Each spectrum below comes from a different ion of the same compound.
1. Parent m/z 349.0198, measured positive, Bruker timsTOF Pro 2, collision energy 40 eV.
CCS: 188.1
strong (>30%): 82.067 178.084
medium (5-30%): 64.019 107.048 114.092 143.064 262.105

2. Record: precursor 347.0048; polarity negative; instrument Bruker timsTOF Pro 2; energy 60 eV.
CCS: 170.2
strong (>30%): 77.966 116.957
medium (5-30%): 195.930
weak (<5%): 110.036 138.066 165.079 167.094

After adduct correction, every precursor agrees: 348.0125 from 349.0198 as [M+H]+; 348.0121 from 347.0048 as [M-H]-.
FORMULA: C11H13ClN4O3S2
FRAGMENTS: from the [M-H]- precursor, 195.930 C4H3ClNO2S2-; 167.094 C7H11N4O-; 165.079 C7H9N4O-; 116.957 C4H2ClS-; 77.966 NO2S-
SMILES: O=c1nc(C2CCN(S(=O)(=O)c3sccc3Cl)CC2)[nH][nH]1
